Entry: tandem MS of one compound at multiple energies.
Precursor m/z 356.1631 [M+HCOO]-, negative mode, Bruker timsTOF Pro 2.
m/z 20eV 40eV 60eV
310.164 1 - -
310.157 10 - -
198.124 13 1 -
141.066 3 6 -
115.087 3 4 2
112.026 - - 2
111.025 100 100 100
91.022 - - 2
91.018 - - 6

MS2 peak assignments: 198.124 C9H16N3O2-; 111.025 C6H4FO-. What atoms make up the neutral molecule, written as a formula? C15H22FN3O3. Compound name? N-ethyl-2-({[1-(4-fluorophenoxy)propan-2-yl]carbamoyl}amino)propanamide. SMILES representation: C(C)(COc1ccc(F)cc1)NC(=O)NC(C)C(=O)NCC.
